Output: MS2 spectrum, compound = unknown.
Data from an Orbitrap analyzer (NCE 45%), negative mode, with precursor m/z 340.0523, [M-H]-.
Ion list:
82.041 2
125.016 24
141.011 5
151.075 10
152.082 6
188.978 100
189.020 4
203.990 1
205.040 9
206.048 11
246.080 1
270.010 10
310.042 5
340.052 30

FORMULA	C14H16ClN3O3S
SMILES	Cc1cc(S(=O)(=O)Nc2ccnn2C2CCOC2)ccc1Cl
